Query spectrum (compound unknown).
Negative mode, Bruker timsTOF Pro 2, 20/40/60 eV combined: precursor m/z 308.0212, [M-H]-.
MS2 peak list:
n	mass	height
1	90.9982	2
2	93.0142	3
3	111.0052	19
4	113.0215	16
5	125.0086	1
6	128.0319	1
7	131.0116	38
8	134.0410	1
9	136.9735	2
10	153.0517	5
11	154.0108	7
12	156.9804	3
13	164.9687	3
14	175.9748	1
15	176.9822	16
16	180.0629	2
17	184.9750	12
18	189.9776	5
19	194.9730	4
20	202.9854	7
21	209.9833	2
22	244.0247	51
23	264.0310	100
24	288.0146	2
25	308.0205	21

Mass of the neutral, [M-H]- basis: 308.0212 + 1.0073 = 309.0285 Da
Elemental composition C11H10F3NO4S (+0.7 ppm, RDBE 6), picked from 72 formulas within 10 ppm.
Explaining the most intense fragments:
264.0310 C10H9F3NO2S-, loss of carbon dioxide (CO2)
244.0247 C10H8F2NO2S-, loss of CHFO2
176.9822 C6H3F2O2S-, loss of C5H6FNO2
131.0116 C6H2F3-, loss of C5H7NO4S
111.0052 C6HF2-, loss of C5H8FNO4S
Rough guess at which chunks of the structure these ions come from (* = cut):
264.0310 *C1CCN(S(=O)(=O)c2ccc(F)c(F)c2F)C1
131.0116 *c1ccc(F)c(F)c1F
Best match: Fc1c(F)ccc(S(=O)(=O)N2CCC(C(=O)O)C2)c1F [C11H10F3NO4S]
